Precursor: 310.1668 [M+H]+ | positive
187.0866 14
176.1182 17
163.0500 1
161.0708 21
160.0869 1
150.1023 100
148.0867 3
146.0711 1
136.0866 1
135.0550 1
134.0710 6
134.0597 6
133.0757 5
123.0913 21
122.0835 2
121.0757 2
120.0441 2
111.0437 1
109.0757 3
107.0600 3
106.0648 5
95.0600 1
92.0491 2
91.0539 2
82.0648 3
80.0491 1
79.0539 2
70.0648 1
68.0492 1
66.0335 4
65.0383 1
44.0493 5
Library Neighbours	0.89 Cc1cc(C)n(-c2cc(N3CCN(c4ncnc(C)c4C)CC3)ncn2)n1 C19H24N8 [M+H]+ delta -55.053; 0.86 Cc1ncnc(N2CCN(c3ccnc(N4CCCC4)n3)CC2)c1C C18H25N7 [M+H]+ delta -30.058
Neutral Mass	309.1590
Candidate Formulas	C17H19N5O (+1.8 ppm), C17H27NS2 (+3.3 ppm), C13H27NO5S (-4.8 ppm); 11 CHNOPSFCl formulas within 5 ppm
Formula	C17H19N5O
Precursor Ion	C17H20N5O+
Smiles	Cc1ncnc(N2CCN(c3nc4ccccc4o3)CC2)c1C
Instrument	Orbitrap ID-X
Collision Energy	NCE 60%
